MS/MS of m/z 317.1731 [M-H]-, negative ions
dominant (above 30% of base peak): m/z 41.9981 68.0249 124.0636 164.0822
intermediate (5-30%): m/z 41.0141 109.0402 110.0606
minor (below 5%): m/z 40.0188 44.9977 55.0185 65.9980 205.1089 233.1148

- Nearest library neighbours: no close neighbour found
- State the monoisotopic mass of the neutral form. 318.1804
- Which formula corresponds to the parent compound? C15H22N6O2
- Composition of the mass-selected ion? C15H21N6O2-
- Peak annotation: 164.0822 C8H10N3O-; 68.0249 C2H2N3-; 41.9981 CNO-
- Structural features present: urea, piperidine
- Structure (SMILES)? N(C(=O)N1CCC(Cn2ccnn2)CC1)c1cc(C(C)C)on1
- MS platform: Orbitrap ID-X
- Collision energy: NCE 60%
